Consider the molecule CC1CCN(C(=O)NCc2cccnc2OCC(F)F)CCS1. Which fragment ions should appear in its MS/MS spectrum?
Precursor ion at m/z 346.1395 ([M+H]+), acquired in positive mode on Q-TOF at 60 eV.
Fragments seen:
m/e;Relative
66.0359;5
72.0800;7
76.0202;4
87.0280;8
88.0227;100
89.0213;7
90.0381;42
92.0498;35
102.0341;6
108.0448;6
110.0395;7
116.0169;5
124.0561;20
132.0843;34
133.0396;7
144.0621;13
152.0499;8
160.0564;2
172.0541;5
172.0582;4
